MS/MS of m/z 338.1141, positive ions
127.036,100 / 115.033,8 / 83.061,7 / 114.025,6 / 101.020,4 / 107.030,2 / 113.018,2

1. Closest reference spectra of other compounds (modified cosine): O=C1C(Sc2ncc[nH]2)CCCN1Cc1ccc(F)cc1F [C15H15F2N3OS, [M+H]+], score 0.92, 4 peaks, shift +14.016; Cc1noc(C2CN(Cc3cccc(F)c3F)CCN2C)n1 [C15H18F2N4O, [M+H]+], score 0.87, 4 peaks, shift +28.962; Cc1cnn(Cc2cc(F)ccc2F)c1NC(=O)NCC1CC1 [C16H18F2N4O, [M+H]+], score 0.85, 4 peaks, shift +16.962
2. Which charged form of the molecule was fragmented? [M+H]+
3. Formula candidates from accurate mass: C16H17F2N3OS (+2.3 ppm), C17H20ClNO4 (-3.7 ppm), C13H16ClN7O2 (+4.2 ppm), C18H18ClF2NO (+6.9 ppm); 68 CHNOPSFCl formulas within 10 ppm
4. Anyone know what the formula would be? C16H17F2N3OS
5. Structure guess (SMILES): Cn1ccnc1SC1CCCN(Cc2ccc(F)cc2F)C1=O
6. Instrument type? Bruker timsTOF Pro 2
7. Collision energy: 60 eV
8. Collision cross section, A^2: 173.8
